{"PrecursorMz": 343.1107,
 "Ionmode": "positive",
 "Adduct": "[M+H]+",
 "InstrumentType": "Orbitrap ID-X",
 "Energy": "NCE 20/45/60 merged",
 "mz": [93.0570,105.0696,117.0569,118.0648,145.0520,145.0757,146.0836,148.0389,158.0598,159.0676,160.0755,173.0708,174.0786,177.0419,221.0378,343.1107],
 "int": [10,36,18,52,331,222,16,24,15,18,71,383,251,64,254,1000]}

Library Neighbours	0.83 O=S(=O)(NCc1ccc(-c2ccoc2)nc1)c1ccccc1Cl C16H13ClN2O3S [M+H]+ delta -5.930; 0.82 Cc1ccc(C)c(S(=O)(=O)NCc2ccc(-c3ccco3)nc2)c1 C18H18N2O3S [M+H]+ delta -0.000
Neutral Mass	342.1038
Formula	C18H18N2O3S
Smiles	Cc1cccc(CS(=O)(=O)NCc2ccc(-c3ccco3)nc2)c1
